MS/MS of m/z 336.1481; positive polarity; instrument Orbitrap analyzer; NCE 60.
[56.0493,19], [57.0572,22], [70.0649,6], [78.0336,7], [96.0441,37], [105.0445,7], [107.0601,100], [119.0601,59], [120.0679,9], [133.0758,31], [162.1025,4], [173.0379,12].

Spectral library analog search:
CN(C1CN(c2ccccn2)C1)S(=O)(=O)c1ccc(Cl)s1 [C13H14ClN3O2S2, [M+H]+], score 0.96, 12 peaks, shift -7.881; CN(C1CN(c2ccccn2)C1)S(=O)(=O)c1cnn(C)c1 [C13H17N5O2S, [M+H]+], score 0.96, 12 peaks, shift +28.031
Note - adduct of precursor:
[M+H]+
Enter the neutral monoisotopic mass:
335.1416
Formulas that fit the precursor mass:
C13H23FN3O4P (-0.6 ppm), C10H21F4N5OS (+1.6 ppm), C8H24ClFN7O2P (+2.0 ppm), C17H22ClN3O2 (+2.3 ppm), C15H21N5O2S (-2.3 ppm); 25 CHNOPSFCl formulas within 5 ppm
State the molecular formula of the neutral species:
C15H21N5O2S
What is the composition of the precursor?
C15H22N5O2S+
Write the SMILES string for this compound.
Cc1nn(C)c(C)c1S(=O)(=O)N(C)C1CN(c2ccccn2)C1
